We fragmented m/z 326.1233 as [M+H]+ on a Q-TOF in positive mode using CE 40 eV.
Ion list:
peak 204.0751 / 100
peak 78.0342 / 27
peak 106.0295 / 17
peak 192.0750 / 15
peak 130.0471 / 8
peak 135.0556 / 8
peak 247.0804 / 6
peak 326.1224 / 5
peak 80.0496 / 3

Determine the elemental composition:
C14H14F3N5O
Suggested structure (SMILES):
FC(F)(F)C1CCc2nnc(CNC(=O)c3ccccn3)n2C1
